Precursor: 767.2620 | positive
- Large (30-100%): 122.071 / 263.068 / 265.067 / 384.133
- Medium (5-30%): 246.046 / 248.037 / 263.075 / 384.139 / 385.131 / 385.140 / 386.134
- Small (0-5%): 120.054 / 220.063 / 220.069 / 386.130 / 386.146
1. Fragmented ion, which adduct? [2M+H]+
2. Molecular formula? C18H18ClN7O
3. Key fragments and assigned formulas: 384.133 C18H19ClN7O+; 220.063 C11H11ClN3+; 122.071 C6H8N3+; 120.054 C6H6N3+
4. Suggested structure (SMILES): O=C(NC1CCCn2ncnc21)c1nc(C2CC2)n(-c2ccccc2Cl)n1
5. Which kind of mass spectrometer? Bruker timsTOF Pro 2
6. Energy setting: 60 eV
7. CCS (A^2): 259.1
